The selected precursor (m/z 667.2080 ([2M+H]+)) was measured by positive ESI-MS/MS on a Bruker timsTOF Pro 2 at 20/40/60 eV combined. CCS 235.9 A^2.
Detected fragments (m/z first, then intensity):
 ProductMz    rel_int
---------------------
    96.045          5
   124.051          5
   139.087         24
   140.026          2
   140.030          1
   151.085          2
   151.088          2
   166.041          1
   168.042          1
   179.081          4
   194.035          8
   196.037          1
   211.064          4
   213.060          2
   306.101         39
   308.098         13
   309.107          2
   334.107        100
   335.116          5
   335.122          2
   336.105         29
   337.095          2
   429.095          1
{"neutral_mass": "333.0993", "formula": "C15H16ClN5O2", "smiles": "Cn1nncc1CC(=O)NC1CCN(c2ccccc2Cl)C1=O"}
